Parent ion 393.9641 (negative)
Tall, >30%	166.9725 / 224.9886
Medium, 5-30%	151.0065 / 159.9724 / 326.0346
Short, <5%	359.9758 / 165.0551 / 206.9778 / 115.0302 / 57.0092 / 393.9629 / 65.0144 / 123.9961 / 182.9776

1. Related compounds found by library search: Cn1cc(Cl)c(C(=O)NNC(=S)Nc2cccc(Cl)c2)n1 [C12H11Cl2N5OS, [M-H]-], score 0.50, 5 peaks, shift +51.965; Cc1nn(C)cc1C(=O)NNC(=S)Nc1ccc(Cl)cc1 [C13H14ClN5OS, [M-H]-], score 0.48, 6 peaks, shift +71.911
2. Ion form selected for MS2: [M-H]-
3. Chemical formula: C16H11Cl2N3OS2
4. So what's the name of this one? 1-[(3-chloro-1-benzothiophene-2-carbonyl)amino]-3-(4-chlorophenyl)thiourea
5. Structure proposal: c1(NC(=S)NNC(=O)c2sc3ccccc3c2Cl)ccc(Cl)cc1
6. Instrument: Orbitrap ID-X, MSn scans merged into one pseudo-MS2
7. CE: merged NCE 20/30/40/60
